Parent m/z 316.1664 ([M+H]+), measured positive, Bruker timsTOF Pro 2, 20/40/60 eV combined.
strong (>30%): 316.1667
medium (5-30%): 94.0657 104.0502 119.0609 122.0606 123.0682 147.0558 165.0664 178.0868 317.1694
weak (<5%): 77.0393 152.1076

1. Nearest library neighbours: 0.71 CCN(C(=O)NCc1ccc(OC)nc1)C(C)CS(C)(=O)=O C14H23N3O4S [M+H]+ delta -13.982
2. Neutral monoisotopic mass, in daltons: 315.1583
3. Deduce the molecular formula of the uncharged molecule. C17H21N3O3
4. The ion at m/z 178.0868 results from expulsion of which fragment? C7H10N2O
5. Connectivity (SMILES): Cc1cc(CNC(=O)c2noc3c2CC(C)(C)CC3)cc(=O)[nH]1
